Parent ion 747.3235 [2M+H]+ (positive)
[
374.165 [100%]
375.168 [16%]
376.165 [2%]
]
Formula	C18H23N5O2S
Instrument	Bruker timsTOF Pro 2
Collision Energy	20 eV
Ccs	273.2
